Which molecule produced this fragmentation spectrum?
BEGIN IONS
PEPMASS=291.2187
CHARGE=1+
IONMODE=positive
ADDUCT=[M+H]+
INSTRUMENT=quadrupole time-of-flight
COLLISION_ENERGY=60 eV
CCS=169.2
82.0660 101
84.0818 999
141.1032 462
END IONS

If [M+H]+ is correct, the neutral compound is 291.2187 - 1.0073 = 290.2114 Da.
Candidate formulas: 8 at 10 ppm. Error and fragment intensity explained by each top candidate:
C13H27FN4O2 -1.3 ppm, 100%
C16H26N4O +2.6 ppm, 100%
C14H31N2O2P -3.1 ppm, 100%
C9H23FN10 +7.9 ppm, 70%
C13H30N4OS -9.0 ppm, 100%
Tie-break: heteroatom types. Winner C16H26N4O (+2.6 ppm, RDBE 6); runner-up C13H27FN4O2 needs more element kinds.
Candidate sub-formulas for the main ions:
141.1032 C7H13N2O+, loss of C9H14N2
84.0818 C5H10N+, loss of C11H17N3O
82.0660 C5H8N+, loss of C11H19N3O
Top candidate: N-cyclopentyl-N-methyl-2-[(2-methyl-1H-imidazol-1-yl)methyl]pyrrolidine-1-carboxamide, C16H26N4O, SMILES Cc1nccn1CC1CCCN1C(=O)N(C)C1CCCC1
Stereo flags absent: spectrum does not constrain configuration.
